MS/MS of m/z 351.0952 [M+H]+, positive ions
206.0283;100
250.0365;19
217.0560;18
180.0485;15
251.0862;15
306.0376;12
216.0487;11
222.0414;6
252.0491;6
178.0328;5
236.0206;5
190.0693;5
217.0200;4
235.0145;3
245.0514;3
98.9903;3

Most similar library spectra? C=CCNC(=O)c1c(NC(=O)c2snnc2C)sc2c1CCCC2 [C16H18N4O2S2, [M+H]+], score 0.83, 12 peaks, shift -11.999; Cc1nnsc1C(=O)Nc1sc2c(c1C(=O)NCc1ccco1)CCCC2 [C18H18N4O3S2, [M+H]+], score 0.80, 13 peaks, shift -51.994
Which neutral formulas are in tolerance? C15H18N4O2S2 (+2.3 ppm), C14H14N4O7 (+4.8 ppm), C11H14N10S2 (+10.0 ppm); 117 CHNOPSFCl formulas within 10 ppm
Which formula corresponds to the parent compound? C15H18N4O2S2
NEUTRAL_LOSSES: C2H7N (dimethylamine or ethylamine) to 306.0376
Structure, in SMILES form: CCNC(=O)c1c(NC(=O)c2snnc2C)sc2c1CCCC2
Instrument: Bruker timsTOF Pro 2
Collision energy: 40 eV
Collision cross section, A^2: 184.6
